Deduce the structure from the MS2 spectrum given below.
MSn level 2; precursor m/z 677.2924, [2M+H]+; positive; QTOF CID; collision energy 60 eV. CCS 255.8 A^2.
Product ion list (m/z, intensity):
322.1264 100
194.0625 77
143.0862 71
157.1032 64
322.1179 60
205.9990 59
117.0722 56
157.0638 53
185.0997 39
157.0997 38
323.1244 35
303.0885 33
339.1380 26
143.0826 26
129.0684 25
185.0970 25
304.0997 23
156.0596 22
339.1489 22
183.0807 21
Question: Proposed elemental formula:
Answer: C20H19FN2O2
Question: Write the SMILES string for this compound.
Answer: NC(=O)c1cc(NC(=O)C2CC23CCCc2ccccc23)ccc1F
